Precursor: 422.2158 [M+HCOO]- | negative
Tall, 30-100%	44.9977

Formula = C17H27N7O3
Precursor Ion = C18H28N7O5-
Smiles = CN(C)C(=O)NCCN(C)c1ncnc2c1ncn2CC(O)C1CCCO1
Instrument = Orbitrap ID-X
Collision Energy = NCE 15
